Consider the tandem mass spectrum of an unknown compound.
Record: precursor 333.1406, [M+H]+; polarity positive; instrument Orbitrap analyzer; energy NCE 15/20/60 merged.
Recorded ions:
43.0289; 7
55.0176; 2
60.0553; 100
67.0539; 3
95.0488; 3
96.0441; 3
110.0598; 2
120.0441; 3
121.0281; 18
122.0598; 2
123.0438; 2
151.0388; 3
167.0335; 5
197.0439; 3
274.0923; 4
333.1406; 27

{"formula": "C12H20N4O7", "groups": "carboxylic acid, amide, alcohol, guanidine", "smiles": "CC(=O)NC1C(N=C(N)N)C=C(C(=O)O)OC1C(O)C(O)CO", "name": "Zanamivir"}
